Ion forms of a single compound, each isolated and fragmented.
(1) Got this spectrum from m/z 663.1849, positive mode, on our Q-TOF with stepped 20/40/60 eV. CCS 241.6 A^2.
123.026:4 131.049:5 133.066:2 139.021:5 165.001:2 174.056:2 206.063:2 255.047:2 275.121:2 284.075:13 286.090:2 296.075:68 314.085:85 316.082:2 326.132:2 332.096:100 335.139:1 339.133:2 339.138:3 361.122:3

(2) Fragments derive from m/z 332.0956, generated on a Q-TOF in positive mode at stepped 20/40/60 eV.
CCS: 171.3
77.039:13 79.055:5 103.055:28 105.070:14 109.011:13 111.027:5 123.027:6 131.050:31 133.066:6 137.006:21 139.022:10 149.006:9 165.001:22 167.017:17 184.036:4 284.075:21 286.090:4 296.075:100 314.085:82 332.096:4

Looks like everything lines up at 331.0888 from 663.1849 as [2M+H]+, 331.0883 from 332.0956 as [M+H]+ neutral.
{"formula": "C17H17NO4S", "fragments": "from the [2M+H]+ precursor, 332.096 C17H18NO4S+, 314.085 C17H16NO3S+, 296.075 C17H14NO2S+, 139.021 C7H7OS+, 131.049 C9H7O+", "smiles": "O=C(O)c1cccc(CCNC(=O)c2cc3c(s2)CCOC3)c1"}
